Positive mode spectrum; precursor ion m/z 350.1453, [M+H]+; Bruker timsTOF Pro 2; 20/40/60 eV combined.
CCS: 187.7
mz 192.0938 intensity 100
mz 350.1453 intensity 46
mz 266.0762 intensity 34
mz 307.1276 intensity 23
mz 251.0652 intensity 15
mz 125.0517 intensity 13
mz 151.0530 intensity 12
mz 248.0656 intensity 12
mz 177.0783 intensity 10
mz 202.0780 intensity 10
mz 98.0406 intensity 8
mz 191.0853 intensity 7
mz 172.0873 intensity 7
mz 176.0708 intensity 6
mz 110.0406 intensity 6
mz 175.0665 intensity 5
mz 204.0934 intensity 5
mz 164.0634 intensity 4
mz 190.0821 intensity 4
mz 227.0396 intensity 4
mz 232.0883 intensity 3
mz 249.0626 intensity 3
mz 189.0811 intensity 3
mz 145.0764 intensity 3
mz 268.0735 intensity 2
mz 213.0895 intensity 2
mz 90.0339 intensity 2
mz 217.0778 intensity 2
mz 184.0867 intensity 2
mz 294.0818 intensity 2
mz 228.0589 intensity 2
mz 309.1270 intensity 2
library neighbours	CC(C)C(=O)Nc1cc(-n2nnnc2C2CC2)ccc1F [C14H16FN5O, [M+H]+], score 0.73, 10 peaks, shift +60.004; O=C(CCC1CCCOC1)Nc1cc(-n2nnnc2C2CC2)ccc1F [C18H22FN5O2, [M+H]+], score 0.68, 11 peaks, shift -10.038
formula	C16H20FN5OS
precursor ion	C16H21FN5OS+
smiles	CC(C)(C)SCC(=O)Nc1cc(-n2nnnc2C2CC2)ccc1F
name	2-(tert-butylsulfanyl)-N-[5-(5-cyclopropyl-1H-1,2,3,4-tetrazol-1-yl)-2-fluorophenyl]acetamide
